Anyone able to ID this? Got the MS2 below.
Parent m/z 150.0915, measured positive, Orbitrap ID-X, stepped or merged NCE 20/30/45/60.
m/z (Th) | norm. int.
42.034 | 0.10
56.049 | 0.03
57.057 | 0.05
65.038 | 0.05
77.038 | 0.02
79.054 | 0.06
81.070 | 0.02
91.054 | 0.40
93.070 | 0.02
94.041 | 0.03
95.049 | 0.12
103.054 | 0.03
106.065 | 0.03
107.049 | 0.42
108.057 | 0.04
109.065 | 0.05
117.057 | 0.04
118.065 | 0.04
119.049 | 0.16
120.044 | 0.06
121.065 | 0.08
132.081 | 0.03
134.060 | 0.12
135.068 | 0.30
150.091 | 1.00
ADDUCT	[M+H-H2O]+
NEUTRAL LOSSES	CH3 (a methyl radical) to 135.068, CH5N (methylamine) to 119.049
FORMULA	C9H13NO2
NP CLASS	Alkaloids > Tyrosine alkaloids > Phenylethylamines
NAME	(-)-Synephrine
SMILES	CNCC(O)c1ccc(O)cc1
MAIN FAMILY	Rutaceae
